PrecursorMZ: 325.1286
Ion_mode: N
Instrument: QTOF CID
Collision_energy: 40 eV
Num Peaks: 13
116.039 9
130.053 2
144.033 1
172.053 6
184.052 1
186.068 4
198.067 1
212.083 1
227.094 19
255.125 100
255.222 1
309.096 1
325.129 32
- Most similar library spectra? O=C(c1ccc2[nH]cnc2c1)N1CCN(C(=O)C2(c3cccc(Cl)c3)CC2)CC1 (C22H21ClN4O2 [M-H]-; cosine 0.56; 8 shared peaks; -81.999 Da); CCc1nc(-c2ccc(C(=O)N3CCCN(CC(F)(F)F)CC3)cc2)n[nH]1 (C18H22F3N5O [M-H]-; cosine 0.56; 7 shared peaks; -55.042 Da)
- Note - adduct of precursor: [M-H]-
- Possible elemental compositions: C15H17F3N4O (+1.3 ppm), C11H24FN4O2PS (+5.3 ppm), C14H19FN4O4 (-9.7 ppm); 49 CHNOPSFCl formulas within 10 ppm
- Write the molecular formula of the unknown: C15H17F3N4O
- Annotation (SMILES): CC(N1CCN(C(=O)c2ccc3[nH]cnc3c2)CC1)C(F)(F)F
- Compound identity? 5-[4-(1,1,1-trifluoropropan-2-yl)piperazine-1-carbonyl]-1H-1,3-benzodiazole
